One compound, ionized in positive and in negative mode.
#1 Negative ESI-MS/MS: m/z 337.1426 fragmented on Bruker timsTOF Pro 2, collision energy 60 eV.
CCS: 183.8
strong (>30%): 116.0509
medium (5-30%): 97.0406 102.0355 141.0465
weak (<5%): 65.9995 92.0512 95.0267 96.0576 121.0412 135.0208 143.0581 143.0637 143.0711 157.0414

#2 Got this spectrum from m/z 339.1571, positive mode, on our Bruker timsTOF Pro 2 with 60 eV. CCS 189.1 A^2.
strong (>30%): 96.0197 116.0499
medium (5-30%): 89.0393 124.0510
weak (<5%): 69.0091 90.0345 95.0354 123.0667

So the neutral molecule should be 338.1499 from 337.1426 as [M-H]-, 338.1498 from 339.1571 as [M+H]+.
FORMULA: C17H18N6O2
FRAGMENTS: from the [M+H]+ precursor, 124.0510 C5H6N3O+, 123.0667 C5H7N4+, 116.0499 C8H6N+, 96.0197 C3H2N3O+, 89.0393 C7H5+
SMILES: CCn1ncc(C(=O)NC2CCN(Cc3ccc(C#N)cc3)C2=O)n1
